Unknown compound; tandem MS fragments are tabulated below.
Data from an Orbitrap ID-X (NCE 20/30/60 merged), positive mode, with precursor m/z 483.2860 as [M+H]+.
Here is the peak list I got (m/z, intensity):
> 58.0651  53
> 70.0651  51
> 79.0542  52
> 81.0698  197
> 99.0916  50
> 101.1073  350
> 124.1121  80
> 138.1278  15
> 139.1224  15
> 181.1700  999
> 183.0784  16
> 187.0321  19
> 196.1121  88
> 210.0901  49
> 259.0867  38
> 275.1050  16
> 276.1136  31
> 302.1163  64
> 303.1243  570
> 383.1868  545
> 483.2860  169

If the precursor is [M+H]+, then M = 483.2860 - 1.0073 = 482.2787 Da.
For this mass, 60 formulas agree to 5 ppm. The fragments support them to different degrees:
C29H42N2S2 -0.5 ppm, 95%
C25H39FN2O6 -1.0 ppm, 93%
C29H34N6O -1.4 ppm, 98%
C21H36ClFN10 -2.0 ppm, 97%
C23H39ClF4N4 -2.5 ppm, 95%
Coverage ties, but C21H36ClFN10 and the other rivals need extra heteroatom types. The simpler C29H34N6O is right (-1.4 ppm; RDBE 16).
Breaking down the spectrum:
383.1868 C24H23N4O+, loss of C5H12N2
303.1243 C18H15N4O+, loss of C11H20N2
302.1163 C18H14N4O+, loss of C11H21N2
181.1700 C11H21N2+, loss of C18H14N4O
124.1121 C8H14N+, loss of C21H21N5O
101.1073 C5H13N2+, loss of C24H22N4O
81.0698 C6H9+, loss of C23H26N6O
79.0542 C6H7+, loss of C23H28N6O
58.0651 C3H8N+, loss of C26H27N5O
Substructures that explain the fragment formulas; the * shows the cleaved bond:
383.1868 *C1CCC(n2cc(-c3ccc(Oc4ccccc4)cc3)c3c(N)ncnc32)CC1
303.1243 *n1cc(-c2ccc(Oc3ccccc3)cc2)c2c(N)ncnc21
302.1163 *n1cc(-c2ccc(Oc3ccccc3)cc2)c2c(N)ncnc21
181.1700 *C1CCC(N2CCN(C)CC2)CC1
Is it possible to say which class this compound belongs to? Benzene and substituted derivatives / Diphenylethers
The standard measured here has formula C29H34N6O and structure CN1CCN(C2CCC(n3cc(-c4ccc(Oc5ccccc5)cc4)c4c(N)ncnc43)CC2)CC1.
Stereochemical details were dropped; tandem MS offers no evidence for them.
